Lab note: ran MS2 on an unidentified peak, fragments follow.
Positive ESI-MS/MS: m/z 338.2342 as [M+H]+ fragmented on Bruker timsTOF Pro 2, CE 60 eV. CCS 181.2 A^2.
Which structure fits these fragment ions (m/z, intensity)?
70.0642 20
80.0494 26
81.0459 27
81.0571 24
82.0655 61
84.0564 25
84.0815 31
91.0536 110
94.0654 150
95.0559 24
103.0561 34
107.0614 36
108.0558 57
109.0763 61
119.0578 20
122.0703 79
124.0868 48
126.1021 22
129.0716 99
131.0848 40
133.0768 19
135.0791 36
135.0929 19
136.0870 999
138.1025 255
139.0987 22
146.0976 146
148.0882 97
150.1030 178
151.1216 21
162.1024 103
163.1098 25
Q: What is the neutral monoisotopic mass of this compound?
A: 337.2266
Q: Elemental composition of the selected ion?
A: C20H28N5+
Q: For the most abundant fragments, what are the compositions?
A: 150.1030 C8H12N3+, 146.0976 C10H12N+, 136.0870 C7H10N3+
Q: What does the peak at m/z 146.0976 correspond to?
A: C10H12N+
Q: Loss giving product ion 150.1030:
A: C12H16N2
Q: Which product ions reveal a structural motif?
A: 91.0536 = benzyl/tropylium
Q: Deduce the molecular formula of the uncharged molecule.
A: C20H27N5
Q: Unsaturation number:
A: 10
Q: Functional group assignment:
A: tertiary amine, aniline nitrogen, benzene ring, piperazine, pyrrolidine, pyrimidine
Q: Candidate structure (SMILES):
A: CN1CCN(c2ncc(CN3CCCC3c3ccccc3)cn2)CC1
